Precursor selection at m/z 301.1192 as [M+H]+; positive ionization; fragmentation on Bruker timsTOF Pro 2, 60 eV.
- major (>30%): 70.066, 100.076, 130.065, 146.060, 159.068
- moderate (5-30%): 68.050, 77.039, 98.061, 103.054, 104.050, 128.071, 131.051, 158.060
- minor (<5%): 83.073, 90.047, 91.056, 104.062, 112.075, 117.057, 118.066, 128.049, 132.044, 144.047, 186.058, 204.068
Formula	C16H16N2O4
Precursor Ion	C16H17N2O4+
Fragments	146.060 C9H8NO+; 130.065 C9H8N+; 70.066 C4H8N+
Groups	carboxylic acid; amide; benzene ring; pyridine; pyrrolidine
Smiles	O=C(O)C1CCCN1C(=O)Cn1ccc(=O)c2ccccc21
